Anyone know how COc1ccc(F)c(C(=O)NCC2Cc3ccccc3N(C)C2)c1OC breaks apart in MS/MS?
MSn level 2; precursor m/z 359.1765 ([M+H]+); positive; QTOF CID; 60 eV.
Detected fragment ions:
mz,intensity,formula
83.0299,32,
94.0220,29,C6H3F+
95.0297,47,C6H4F+
110.0170,60,C6H3FO+
112.0321,37,C6H5FO+
122.0168,49,C7H3FO+
130.0656,28,C9H8N+
137.0042,40,C7H2FO2+
138.0116,137,C7H3FO2+
139.0196,810,C7H4FO2+
140.0275,999,C7H5FO2+
144.0815,33,
167.0148,59,C8H4FO3+
168.0225,371,
183.0459,301,C9H8FO3+
Collision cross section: 181.9
